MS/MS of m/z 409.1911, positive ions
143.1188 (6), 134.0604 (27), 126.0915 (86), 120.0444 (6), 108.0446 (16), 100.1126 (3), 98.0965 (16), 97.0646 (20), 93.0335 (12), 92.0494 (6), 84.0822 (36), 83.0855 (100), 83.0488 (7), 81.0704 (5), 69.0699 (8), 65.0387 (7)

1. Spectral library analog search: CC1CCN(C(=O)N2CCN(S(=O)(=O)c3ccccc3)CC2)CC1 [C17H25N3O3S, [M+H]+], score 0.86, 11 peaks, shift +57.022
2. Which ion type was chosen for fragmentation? [M+H]+
3. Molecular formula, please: C19H28N4O4S
4. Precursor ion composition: C19H29N4O4S+
5. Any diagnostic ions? 84.0822 = tetrahydropyridinium (piperidine type)
6. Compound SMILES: CC(=O)Nc1ccc(S(=O)(=O)N2CCN(C(=O)N3CCC(C)CC3)CC2)cc1
7. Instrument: Bruker timsTOF Pro 2
8. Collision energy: 60 eV
9. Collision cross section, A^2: 196.6
